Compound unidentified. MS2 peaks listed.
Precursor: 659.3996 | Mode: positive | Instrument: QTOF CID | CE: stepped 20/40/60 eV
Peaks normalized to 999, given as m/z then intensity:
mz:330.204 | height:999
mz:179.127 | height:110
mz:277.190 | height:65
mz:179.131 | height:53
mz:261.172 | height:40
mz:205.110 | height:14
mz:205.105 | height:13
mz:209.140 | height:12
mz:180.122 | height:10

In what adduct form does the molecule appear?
[2M+H]+
Uncharged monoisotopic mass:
329.1964
Which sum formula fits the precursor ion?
C32H47N14O2+
Formula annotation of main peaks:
330.204 C16H24N7O+; 261.172 C14H21N4O+; 179.131 C9H15N4+
Determine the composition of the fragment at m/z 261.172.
C14H21N4O+
Elemental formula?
C16H23N7O
From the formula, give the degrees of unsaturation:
9
functional_groups:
amide
SMILES:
CC(C)C(C(=O)N1CCCN(c2cccnn2)CC1)n1cncn1
Best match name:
3-methyl-1-[4-(pyridazin-3-yl)-1,4-diazepan-1-yl]-2-(1H-1,2,4-triazol-1-yl)butan-1-one
